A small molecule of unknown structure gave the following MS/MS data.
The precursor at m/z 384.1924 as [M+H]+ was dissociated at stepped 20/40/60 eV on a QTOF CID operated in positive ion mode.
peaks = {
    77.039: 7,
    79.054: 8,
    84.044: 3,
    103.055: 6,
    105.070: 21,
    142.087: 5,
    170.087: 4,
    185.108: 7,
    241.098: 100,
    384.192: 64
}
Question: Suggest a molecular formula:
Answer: C21H25N3O4
Question: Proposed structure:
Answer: n1cccc(NC(=O)C(=O)N2CC(C)OC(C)C2)c1Oc1cccc(C)c1C
